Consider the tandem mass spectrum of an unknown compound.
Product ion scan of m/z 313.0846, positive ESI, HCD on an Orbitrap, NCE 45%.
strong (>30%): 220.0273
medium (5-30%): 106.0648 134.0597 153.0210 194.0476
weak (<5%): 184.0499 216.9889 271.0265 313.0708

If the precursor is [M+H]+, then M = 313.0846 - 1.0073 = 312.0773 Da.
Accurate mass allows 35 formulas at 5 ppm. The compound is C16H13ClN4O (-1.5 ppm, 12 rings plus double bonds).
Going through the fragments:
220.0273 C10H7ClN3O+, loss of C6H7N
194.0476 C9H9ClN3+, loss of C7H5NO
Fragment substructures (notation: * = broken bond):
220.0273 *C(=O)c1cnn(-c2cccnc2Cl)c1C
194.0476 *c1cnn(-c2cccnc2Cl)c1C
Match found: C16H13ClN4O / Cc1c(C(=O)Nc2ccccc2)cnn1-c1cccnc1Cl
